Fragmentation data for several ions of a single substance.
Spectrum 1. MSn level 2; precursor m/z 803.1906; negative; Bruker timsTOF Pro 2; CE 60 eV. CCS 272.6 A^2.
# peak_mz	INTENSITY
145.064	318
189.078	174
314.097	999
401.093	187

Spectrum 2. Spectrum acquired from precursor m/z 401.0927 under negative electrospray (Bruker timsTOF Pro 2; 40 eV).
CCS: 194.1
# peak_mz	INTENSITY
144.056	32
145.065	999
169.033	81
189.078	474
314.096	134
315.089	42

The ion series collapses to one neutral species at 402.0989 from 803.1906 as [2M-H]-, 402.1000 from 401.0927 as [M-H]-.
{"formula": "C18H18N4O5S", "fragments": "from the [M-H]- precursor, 189.078 C9H9N4O-; 169.033 C8H9O2S-; 144.056 C8H6N3-", "smiles": "Cc1ccc(S(=O)(=O)Nc2cccc(-n3cn[nH]c3=O)c2C)c(C)c1C(=O)O"}
